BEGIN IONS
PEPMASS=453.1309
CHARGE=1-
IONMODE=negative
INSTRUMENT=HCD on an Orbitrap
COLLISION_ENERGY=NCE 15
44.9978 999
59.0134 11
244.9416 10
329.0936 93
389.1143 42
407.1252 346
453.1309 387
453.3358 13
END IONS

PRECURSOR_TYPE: [M+HCOO]-. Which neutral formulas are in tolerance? C19H21FN2O7 (-1.4 ppm), C17H29ClF4S2 (-2.0 ppm), C21H25ClO6 (-3.1 ppm), C12H27ClFN4O6P (-3.4 ppm), C13H26ClFN2O9 (+3.9 ppm); 96 CHNOPSFCl formulas within 5 ppm. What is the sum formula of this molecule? C21H25ClO6. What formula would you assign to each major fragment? 407.1252 C21H24ClO6-; 389.1143 C21H22ClO5-; 329.0936 C19H18ClO3-. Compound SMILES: CCOc1ccc(Cc2cc(C3OC(CO)C(O)C(O)C3O)ccc2Cl)cc1. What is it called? Dapagliflozin.
